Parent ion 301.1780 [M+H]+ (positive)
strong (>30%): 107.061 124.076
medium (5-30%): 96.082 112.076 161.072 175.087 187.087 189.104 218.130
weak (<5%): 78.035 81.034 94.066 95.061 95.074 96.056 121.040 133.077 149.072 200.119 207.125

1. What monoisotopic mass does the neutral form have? 300.1699
2. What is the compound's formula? C15H20N6O
3. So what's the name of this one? 1-[(1-methyl-1H-1,2,4-triazol-5-yl)methyl]-N-(pyridin-2-yl)piperidine-3-carboxamide
4. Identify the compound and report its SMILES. Cn1ncnc1CN1CCCC(C(=O)Nc2ccccn2)C1
5. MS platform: Bruker timsTOF Pro 2
6. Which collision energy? 40 eV
7. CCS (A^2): 167.1
